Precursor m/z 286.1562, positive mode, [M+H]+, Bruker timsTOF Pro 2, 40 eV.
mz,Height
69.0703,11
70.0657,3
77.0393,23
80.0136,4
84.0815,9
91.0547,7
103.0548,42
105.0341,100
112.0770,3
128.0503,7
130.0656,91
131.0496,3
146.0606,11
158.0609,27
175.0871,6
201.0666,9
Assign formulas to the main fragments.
158.0609 C10H8NO+, 130.0656 C9H8N+, 77.0393 C6H5+
What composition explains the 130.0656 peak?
C9H8N+
Neutral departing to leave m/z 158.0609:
C6H12N2O
Which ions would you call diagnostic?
77.0393 = phenyl
Which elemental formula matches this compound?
C16H19N3O2
Which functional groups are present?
urea, benzene ring
Compound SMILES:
CCC1CCN1C(=O)NCc1cc(-c2ccccc2)on1
